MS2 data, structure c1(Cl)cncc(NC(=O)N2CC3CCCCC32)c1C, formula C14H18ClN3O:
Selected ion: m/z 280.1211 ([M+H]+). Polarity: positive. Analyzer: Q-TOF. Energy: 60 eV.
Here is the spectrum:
- >30%: 78.0342, 105.0450, 133.0400, 169.0171
- 5-30%: 67.0546, 77.0388, 80.0497, 90.0344, 91.0542, 93.0702, 95.0857, 107.0607, 132.0563, 150.0668, 162.0662
- <5%: 95.0599, 108.0449, 117.0449, 134.0714
Collision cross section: 168.1
